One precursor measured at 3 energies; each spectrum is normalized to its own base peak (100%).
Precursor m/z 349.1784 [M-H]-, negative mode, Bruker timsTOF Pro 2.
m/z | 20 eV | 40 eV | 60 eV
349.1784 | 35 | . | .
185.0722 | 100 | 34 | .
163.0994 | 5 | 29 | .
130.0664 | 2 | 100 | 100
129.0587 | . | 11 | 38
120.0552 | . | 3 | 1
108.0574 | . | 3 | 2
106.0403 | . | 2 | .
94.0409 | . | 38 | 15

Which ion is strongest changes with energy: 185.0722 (C11H9N2O-) at the low end, 130.0664 (C9H8N-) at the high end.
Annotate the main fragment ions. 185.0722 C11H9N2O-, 163.0994 C8H11N4-, 130.0664 C9H8N-, 129.0587 C9H7N-, 94.0409 C4H4N3-
What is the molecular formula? C19H22N6O
What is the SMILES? c1(CCNC(=O)N2CCN(c3cccnn3)CC2)cc2ccccc2[nH]1
